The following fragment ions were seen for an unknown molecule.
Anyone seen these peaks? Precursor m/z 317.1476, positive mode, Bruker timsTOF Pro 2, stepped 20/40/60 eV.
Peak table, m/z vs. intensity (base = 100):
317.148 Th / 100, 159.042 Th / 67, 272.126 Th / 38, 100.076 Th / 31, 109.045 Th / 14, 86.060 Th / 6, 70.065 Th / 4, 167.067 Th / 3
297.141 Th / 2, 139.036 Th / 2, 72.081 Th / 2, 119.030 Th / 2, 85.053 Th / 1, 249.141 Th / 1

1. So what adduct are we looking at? [M+H]+
2. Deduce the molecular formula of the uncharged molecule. C15H19F3N2O2
3. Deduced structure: NC(=O)C1CN(CCCc2ccc(C(F)(F)F)cc2)CCO1
